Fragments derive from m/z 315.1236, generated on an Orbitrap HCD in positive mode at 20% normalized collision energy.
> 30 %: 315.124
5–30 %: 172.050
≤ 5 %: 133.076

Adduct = [M+H]+
Neutral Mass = 314.1168
Formula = C19H14N4O
Fragments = 172.050 C9H6N3O+
Groups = amide; benzene ring; pyridine; pyrazole
Smiles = O=C(Nc1ccc2ccccc2c1)c1ccc(-n2cccn2)nc1
Name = N-(2-naphthyl)-6-(1H-pyrazol-1-yl)nicotinamide
